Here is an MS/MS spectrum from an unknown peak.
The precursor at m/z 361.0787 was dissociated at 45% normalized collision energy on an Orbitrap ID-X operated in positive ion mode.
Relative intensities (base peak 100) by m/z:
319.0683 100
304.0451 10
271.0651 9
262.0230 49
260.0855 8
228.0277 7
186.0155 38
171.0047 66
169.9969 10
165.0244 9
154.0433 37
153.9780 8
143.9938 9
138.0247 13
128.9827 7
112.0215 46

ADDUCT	[M+H]+
PRECURSOR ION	C16H17N4O2S2+
FORMULA	C16H16N4O2S2
RDBE	11
SMILES	c1(-c2sc(NC(C)=O)nc2C)csc(Nc2ccccc2OC)n1
